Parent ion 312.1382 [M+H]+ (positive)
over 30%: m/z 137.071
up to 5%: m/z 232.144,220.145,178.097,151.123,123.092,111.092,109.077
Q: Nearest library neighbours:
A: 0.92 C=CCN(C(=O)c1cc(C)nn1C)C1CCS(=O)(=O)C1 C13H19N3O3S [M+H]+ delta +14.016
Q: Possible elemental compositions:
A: C14H21N3O3S (+1.8 ppm), C12H26NO4PS (-3.5 ppm), C13H24Cl2FN3 (-7.1 ppm); 34 CHNOPSFCl formulas within 10 ppm
Q: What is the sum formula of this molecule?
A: C14H21N3O3S
Q: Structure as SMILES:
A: C=CCN(C(=O)c1c(C)nn(C)c1C)C1CCS(=O)(=O)C1
Q: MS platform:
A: Bruker timsTOF Pro 2
Q: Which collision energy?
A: 40 eV
Q: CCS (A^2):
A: 172.3
